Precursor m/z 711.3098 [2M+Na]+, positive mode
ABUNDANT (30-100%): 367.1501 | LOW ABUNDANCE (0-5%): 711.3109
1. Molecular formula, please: C16H20N6O3
2. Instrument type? Bruker timsTOF Pro 2
3. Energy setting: 20/40/60 eV combined
4. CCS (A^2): 246.9
